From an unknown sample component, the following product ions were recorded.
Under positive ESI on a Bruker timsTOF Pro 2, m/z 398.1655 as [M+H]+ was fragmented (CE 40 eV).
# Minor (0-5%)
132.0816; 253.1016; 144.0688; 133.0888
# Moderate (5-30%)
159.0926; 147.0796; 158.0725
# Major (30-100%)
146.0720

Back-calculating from [M+H]+, 398.1655 - 1.0073 yields a neutral mass of 397.1582 Da.
Exam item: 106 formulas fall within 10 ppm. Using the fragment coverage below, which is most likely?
C28H19N3 +0.8 ppm, 100%
C15H18F3N9O -1.1 ppm, 100%
C18H17F2N9 +1.8 ppm, 100%
C20H23N5O2S +2.5 ppm, 97%
C27H24ClN -3.8 ppm, 100%
Fragments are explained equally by C20H23N5O2S and C28H19N3; identified formula C20H23N5O2S (+2.5 ppm, RDBE 12).
Assign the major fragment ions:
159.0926 C10H11N2+, loss of C10H13N3O2S
158.0725 C9H8N3+, loss of C11H16N2O2S
146.0720 C8H8N3+, loss of C12H16N2O2S
132.0816 C9H10N+, loss of C11H14N4O2S
Interpreted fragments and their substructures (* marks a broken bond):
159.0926 *CNc1cccc2c1CCN(*)C2
158.0725 *Cc1ncnn1-c1ccccc1
146.0720 *c1ncnn1-c1ccccc1
132.0816 *c1cccc2c1CCN(*)C2
Our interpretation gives 2-(ethanesulfonyl)-N-[(1-phenyl-1H-1,2,4-triazol-5-yl)methyl]-1,2,3,4-tetrahydroisoquinolin-5-amine (C20H23N5O2S): CCS(=O)(=O)N1CCc2c(cccc2NCc2ncnn2-c2ccccc2)C1
